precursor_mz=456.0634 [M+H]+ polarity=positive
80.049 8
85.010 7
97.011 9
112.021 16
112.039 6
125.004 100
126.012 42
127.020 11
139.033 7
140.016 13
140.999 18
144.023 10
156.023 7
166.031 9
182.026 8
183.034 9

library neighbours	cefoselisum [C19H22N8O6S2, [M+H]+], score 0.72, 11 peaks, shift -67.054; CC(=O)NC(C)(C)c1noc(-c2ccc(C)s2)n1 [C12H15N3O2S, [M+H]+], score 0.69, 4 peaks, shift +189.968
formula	C16H17N5O7S2
rdbe	11
class	Lactams / Beta lactams
groups	carboxylic acid, ester, amide, lactam, thioether, thiazole
name	cefotaxime
smiles	CON=C(C(=O)NC1C(=O)N2C(C(=O)O)=C(COC(C)=O)CSC12)c1csc(N)n1
reported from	Melodinus khasianus, Melodinus cochinchinensis
instrument	Orbitrap ID-X
collision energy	NCE 60
